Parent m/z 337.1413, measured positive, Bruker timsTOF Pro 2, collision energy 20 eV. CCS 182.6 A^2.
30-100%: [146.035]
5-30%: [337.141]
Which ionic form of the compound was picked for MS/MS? [M+H]+
Formula: C17H16N6O2
Propose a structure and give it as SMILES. COCCn1ncc2ccc(NC(=O)c3cnn4cccnc34)cc21
